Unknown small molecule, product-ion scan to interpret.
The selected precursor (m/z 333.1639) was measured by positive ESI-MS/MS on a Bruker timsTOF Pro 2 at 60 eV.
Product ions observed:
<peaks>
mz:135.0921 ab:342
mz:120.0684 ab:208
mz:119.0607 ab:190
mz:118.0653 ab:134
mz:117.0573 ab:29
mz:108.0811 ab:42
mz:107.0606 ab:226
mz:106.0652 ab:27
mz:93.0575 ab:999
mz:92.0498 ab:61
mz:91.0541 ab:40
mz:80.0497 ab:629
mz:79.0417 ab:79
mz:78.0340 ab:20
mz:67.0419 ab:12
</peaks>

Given [M+H]+, one obtains M = 333.1639 - 1.0073 = 332.1566 Da.
53 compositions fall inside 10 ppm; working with C18H24N2O2S (+2.3 ppm; RDBE 8).
Here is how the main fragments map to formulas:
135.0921 C8H11N2+, loss of C10H14O2S
120.0684 C7H8N2+, loss of C11H17O2S
119.0607 C7H7N2+, loss of C11H18O2S
118.0653 C8H8N+, loss of C10H17NO2S
107.0606 C6H7N2+, loss of C12H18O2S
93.0575 C6H7N+, loss of C12H18NO2S
80.0497 C5H6N+, loss of C13H19NO2S
Product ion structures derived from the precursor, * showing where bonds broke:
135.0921 *N(CC)Cc1ccncc1
120.0684 *CN(*)Cc1ccncc1
119.0607 *CN(*)Cc1ccncc1
107.0606 *N(*)Cc1ccncc1
Structure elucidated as c1cc(C(C)(C)C)ccc1S(=O)(=O)N(CC)Cc1ccncc1; its formula is C18H24N2O2S.
